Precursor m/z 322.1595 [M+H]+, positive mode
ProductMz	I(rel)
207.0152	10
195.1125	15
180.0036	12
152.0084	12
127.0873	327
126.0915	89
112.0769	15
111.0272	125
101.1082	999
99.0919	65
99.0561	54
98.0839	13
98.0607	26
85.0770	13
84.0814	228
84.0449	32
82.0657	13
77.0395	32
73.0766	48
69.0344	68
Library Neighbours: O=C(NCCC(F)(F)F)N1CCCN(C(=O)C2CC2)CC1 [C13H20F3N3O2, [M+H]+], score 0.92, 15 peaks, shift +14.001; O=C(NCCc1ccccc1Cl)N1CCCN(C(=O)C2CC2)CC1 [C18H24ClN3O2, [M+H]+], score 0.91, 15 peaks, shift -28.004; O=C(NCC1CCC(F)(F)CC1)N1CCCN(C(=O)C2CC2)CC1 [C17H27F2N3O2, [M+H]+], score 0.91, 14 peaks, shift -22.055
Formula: C16H23N3O2S
Fragments: 127.0873 C6H11N2O+, 101.1082 C5H13N2+, 84.0814 C5H10N+
Rdbe: 7
Smiles: C1CC1C(=O)N1CCCN(C(=O)NCCc2ccsc2)CC1
Instrument: Bruker timsTOF Pro 2
Collision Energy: 60 eV
